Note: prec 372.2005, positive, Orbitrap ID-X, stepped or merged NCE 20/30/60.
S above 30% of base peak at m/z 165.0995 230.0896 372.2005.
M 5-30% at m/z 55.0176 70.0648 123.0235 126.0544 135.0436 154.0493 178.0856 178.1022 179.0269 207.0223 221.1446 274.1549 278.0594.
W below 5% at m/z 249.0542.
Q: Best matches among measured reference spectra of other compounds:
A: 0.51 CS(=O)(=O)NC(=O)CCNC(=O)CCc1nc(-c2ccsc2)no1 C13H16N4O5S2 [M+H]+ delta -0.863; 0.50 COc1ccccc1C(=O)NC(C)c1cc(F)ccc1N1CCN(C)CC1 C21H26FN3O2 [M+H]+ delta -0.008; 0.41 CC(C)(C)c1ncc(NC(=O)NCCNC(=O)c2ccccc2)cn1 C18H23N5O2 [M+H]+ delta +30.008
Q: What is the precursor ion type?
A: [M+Na]+
Q: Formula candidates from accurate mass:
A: C17H27N5O3 (-0.3 ppm), C17H35NO2S2 (+1.0 ppm), C12H27F4N5O2 (+3.4 ppm), C16H31NO7 (+3.5 ppm), C14H28FN5O4 (-3.6 ppm); 9 CHNOPSFCl formulas within 5 ppm
Q: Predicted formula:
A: C17H27N5O3
Q: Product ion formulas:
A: 274.1549 C15H20N3O2+; 230.0896 C10H13N3NaO2+; 165.0995 C7H14N2NaO+; 126.0544 C6H8NO2+; 70.0648 C4H8N+; 55.0176 C3H3O+
Q: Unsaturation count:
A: 7
Q: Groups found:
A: amide; urea
Q: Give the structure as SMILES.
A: CCc1n[nH]c(=O)c(CNC(=O)N2CCCN(C(C)=O)CC2)c1CC
